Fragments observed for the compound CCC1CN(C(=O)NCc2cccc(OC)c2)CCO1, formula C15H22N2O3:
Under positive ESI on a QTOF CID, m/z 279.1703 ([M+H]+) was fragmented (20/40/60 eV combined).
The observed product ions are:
74.0602 72 C3H8NO+
77.0387 55 C6H5+
78.0462 47 C6H6+
91.0546 165 C7H7+
98.0969 47 C6H12N+
106.0416 20 C7H6O+
116.1076 999 C6H14NO+
121.0653 344 C8H9O+
142.0868 33 C7H12NO2+
279.1704 111 C15H23N2O3+
CCS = 168.7
